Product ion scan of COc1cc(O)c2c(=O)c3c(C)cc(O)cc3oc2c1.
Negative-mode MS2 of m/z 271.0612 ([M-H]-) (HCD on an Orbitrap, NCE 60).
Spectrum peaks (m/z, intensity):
Large (>30%)	227.0341; 228.0419; 256.0365
Medium (5-30%)	95.0136; 106.0421; 159.0448; 172.0527; 183.0446; 199.0395; 200.0473; 213.0186
Small (<5%)	108.0214; 121.0293; 130.0421; 145.0292; 156.0578; 171.0448; 174.0318; 185.0239
